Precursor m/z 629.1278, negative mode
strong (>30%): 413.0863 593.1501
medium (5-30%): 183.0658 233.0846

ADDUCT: [M+Cl]-
NEUTRAL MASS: 594.1585
CANDIDATE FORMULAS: C27H30O15 (-0.1 ppm), C19H31ClF4N8O3S2 (-0.2 ppm), C37H23FN2O5 (-1.2 ppm), C24H36ClN2O9PS (+2.7 ppm); 449 CHNOPSFCl formulas within 5 ppm
FORMULA: C27H30O15
NP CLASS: Shikimates and Phenylpropanoids > Flavonoids > Flavones
NAME: Vicenin 2
SMILES: O=c1cc(-c2ccc(O)cc2)oc2c(C3OC(CO)C(O)C(O)C3O)c(O)c(C3OC(CO)C(O)C(O)C3O)c(O)c12
INSTRUMENT: Orbitrap ID-X
COLLISION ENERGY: NCE 20
